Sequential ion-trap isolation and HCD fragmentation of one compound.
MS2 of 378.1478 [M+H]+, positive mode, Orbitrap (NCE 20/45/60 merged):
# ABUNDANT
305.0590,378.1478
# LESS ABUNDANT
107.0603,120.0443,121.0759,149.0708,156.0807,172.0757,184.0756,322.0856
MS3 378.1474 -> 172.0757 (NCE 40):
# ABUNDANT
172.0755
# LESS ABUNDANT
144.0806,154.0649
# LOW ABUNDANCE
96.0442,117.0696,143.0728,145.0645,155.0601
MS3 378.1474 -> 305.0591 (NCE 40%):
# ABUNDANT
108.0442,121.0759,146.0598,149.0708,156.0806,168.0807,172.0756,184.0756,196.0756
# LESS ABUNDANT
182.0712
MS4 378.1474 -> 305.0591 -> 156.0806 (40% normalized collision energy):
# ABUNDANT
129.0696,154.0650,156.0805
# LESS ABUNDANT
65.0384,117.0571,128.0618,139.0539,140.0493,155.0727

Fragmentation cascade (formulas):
C18H24N3O4S+ -(C4H11N)-> C14H13N2O4S+
State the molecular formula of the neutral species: C18H23N3O4S. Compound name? 2-[4-(butan-2-ylsulfamoyl)phenoxy]-N-(pyridin-4-ylmethyl)acetamide. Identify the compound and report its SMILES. CCC(C)NS(=O)(=O)c1ccc(OCC(=O)NCc2ccncc2)cc1.
